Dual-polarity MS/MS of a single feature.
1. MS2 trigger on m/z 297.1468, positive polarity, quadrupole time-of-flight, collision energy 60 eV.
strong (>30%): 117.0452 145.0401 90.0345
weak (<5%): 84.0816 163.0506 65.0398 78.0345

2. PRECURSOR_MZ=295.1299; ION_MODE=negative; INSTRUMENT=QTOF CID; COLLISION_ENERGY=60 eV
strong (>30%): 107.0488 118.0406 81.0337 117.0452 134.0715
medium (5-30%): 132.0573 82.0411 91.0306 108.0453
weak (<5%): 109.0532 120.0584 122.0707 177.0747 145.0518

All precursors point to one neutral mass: 296.1395 from 297.1468 as [M+H]+; 296.1372 from 295.1299 as [M-H]-.
What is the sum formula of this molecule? C15H16N6O
What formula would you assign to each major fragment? from the [M+H]+ precursor, 145.0401 C8H5N2O+, 117.0452 C7H5N2+, 90.0345 C6H4N+
2D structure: c1c(C(=O)N2CCCCC2c2nc[nH]n2)nc2ccccn12
Name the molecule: 1-{imidazo[1,2-a]pyridine-2-carbonyl}-2-(1H-1,2,4-triazol-3-yl)piperidine
